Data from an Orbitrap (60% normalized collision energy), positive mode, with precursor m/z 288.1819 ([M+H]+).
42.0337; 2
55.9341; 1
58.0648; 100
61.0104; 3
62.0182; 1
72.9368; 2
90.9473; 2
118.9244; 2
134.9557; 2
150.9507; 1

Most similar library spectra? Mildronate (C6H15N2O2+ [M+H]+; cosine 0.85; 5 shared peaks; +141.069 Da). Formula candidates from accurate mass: C15H21N5O (0.0 ppm), C15H29NS2 (+1.7 ppm), C10H21F4N5 (+4.6 ppm); 6 CHNOPSFCl formulas within 5 ppm. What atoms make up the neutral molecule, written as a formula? C15H21N5O. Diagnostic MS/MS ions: 58.0648 = dimethyliminium. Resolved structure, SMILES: CN(C)CC(=O)N1CCN(c2cccc3[nH]cnc23)CC1.
